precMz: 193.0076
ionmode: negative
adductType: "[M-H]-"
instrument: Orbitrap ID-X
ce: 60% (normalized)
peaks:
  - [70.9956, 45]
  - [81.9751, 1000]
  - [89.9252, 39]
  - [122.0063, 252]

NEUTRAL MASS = 194.0150
CANDIDATE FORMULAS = C8H6N2O2S (-0.6 ppm), C7H8ClFO3 (+1.4 ppm), C6H8FO4P (+2.3 ppm), C8H3F5 (-3.2 ppm), C5H4F2N2O4 (+5.0 ppm)
FORMULA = C8H6N2O2S
RDBE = 7
GROUPS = carboxylic acid, thiophene, pyrimidine
SMILES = Cc1csc2c(C(=O)O)ncnc12
